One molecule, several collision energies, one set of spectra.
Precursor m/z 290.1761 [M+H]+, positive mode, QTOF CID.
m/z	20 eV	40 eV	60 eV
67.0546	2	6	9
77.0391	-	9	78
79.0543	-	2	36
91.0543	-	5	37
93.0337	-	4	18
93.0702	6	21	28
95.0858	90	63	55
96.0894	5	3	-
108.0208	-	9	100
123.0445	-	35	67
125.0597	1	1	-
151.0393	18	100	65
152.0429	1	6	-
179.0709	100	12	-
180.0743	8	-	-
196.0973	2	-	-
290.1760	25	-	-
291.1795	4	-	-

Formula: C17H23NO3
Name: N-(dicyclopropylmethyl)-4-ethoxy-3-methoxybenzamide
Smiles: CCOc1ccc(C(=O)NC(C2CC2)C2CC2)cc1OC
